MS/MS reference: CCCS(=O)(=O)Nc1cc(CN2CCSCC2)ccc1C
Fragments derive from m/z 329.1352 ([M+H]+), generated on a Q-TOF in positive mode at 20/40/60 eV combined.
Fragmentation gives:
mz,intensity
77.039,3
91.055,31
93.070,4
102.038,3
106.066,4
118.066,10
119.073,52
134.060,7
226.090,100
329.136,44
